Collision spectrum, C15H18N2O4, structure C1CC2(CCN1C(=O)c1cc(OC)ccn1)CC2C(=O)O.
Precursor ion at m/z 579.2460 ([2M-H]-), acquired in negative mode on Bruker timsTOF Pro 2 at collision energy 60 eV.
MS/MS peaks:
strong (>30%): 245.130 [C14H17N2O2-] 289.119 [C15H17N2O4-]
medium (5-30%): 108.045 [C6H6NO-] 151.051 [C7H7N2O2-] 187.125 [C12H15N2-] 215.082 [C12H11N2O2-] 215.119 [C13H15N2O-] 257.092 [C14H13N2O3-]
CCS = 231.5
